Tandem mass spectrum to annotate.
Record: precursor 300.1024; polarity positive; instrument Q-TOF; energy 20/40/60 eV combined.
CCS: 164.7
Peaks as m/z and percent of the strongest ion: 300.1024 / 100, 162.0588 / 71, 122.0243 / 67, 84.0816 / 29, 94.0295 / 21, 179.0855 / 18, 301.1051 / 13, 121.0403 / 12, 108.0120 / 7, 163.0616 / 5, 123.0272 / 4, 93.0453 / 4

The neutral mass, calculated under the [M+H]+ assumption, is 300.1024 - 1.0073 = 299.0951 Da.
Elemental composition C12H17N3O4S (+3.8 ppm, RDBE 6), picked from 43 formulas within 10 ppm.
Assign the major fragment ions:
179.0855 C6H15N2O2S+, loss of C6H3NO2
162.0588 C6H12NO2S+, loss of C6H6N2O2
122.0243 C6H4NO2+, loss of C6H14N2O2S
94.0295 C5H4NO+, loss of C7H14N2O3S
84.0816 C5H10N+, loss of C7H8N2O4S; tetrahydropyridinium (piperidine type)
The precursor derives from 2-hydroxy-N-(1-methanesulfonylpiperidin-3-yl)pyridine-3-carboxamide (C12H17N3O4S), SMILES CS(=O)(=O)N1CCCC(NC(=O)c2cccnc2O)C1.
